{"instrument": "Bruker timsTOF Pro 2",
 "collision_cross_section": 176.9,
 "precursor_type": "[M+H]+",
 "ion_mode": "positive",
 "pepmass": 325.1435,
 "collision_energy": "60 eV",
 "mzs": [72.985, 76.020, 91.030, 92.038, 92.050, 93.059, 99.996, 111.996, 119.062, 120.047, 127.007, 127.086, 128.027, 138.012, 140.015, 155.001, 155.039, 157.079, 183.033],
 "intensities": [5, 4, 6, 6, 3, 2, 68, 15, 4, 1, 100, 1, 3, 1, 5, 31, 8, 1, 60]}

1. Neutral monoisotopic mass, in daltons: 324.1353
2. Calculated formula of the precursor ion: C15H22ClN4O2+
3. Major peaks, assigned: 183.033 C8H8ClN2O+; 155.001 C6H4ClN2O+; 127.007 C5H4ClN2+
4. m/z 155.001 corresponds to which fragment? C6H4ClN2O+
5. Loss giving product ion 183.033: C7H14N2O
6. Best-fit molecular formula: C15H21ClN4O2
7. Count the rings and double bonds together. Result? 7
8. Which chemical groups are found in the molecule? amide; aniline nitrogen; pyridine; piperidine; aryl chloride
9. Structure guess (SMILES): CCNc1ncc(C(=O)N2CCCC(NC(C)=O)C2)cc1Cl
